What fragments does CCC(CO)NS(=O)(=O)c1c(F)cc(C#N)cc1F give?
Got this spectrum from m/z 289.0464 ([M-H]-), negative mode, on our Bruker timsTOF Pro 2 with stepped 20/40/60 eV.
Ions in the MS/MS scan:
Strong: [118.0102 [C7HFN-], 138.0161 [C7H2F2N-], 269.0399 [C11H10FN2O3S-]]
Medium: [98.0032 [C7N-], 107.0172 [C3H7O2S-], 136.0206, 150.0234 [C4H8NO3S-], 154.0109]
